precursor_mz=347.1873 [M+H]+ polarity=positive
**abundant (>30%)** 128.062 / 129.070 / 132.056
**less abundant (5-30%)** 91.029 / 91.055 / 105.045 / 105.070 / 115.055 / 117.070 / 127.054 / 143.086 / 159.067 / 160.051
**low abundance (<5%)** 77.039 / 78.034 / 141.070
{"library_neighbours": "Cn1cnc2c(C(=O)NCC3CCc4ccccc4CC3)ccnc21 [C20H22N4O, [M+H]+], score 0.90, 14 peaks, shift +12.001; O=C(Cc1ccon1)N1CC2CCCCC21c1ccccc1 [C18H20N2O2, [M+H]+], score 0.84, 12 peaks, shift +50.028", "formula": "C21H22N4O", "fragments": "132.056 C7H6N3+; 129.070 C10H9+; 128.062 C10H8+", "diagnostic_ions": "91.055 = benzyl/tropylium", "groups": "amide, benzene ring, pyridine, imidazole", "smiles": "Cn1cnc2c(C(=O)NC3C4CCC3Cc3ccccc3C4)ccnc21", "instrument": "Bruker timsTOF Pro 2", "collision_energy": "60 eV", "ccs": "188.1"}
